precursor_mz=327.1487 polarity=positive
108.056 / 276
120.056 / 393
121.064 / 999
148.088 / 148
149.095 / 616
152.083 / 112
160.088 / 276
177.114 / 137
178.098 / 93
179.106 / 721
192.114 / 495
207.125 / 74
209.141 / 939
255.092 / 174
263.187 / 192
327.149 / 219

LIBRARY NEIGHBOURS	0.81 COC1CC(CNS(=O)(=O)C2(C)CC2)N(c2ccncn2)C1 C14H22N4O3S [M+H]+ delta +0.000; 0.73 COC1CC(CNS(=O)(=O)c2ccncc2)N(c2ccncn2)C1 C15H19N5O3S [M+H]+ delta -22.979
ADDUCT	[M+H]+
CANDIDATE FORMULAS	C14H22N4O3S (+0.5 ppm), C12H24FN2O5P (+2.3 ppm), C11H20F2N4O5 (+3.8 ppm), C14H19FN4O4 (+7.3 ppm); 42 CHNOPSFCl formulas within 10 ppm
FORMULA	C14H22N4O3S
SMILES	n1cnccc1N1CC(OC)CC1CNS(=O)(=O)CC1CC1
INSTRUMENT	Bruker timsTOF Pro 2
COLLISION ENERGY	40 eV
CCS	170.6
